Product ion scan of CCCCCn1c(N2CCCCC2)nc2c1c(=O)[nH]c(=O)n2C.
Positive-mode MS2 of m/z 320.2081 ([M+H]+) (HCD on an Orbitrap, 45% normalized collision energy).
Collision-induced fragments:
  110.0960/42
  121.0757/356
  147.0913/48
  154.1587/79
  164.1431/135
  167.0562/57
  179.1289/154
  193.0717/67
  200.1180/250
  207.1237/128
  220.0827/95
  234.0982/49
  248.1137/46
  249.1217/804
  250.1296/1000
  320.2077/351
